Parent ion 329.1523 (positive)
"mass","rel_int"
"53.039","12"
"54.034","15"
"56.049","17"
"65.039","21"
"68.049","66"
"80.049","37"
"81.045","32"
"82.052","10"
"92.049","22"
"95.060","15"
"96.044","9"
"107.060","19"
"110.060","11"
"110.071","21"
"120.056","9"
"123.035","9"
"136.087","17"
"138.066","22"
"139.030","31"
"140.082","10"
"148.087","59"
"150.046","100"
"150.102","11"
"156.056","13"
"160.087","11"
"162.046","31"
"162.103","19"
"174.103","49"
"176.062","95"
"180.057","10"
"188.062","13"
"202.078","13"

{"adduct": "[M+H]+", "formula": "C16H17FN6O", "precursor_ion": "C16H18FN6O+", "fragments": "176.062 C9H7FN3+; 174.103 C10H12N3+; 162.046 C8H5FN3+; 150.046 C7H5FN3+; 148.087 C8H10N3+; 138.066 C6H8N3O+; 80.049 C5H6N+; 68.049 C4H6N+", "groups": "nitrile; pyridine; aryl fluoride", "smiles": "N#Cc1cnc(NCC2CCC(c3nc(C4CC4)n[nH]3)O2)c(F)c1", "name": "6-({[(2R,5S)-5-(3-cyclopropyl-1H-1,2,4-triazol-5-yl)oxolan-2-yl]methyl}amino)-5-fluoropyridine-3-carbonitrile", "instrument": "Orbitrap ID-X", "collision_energy": "60% (normalized)"}
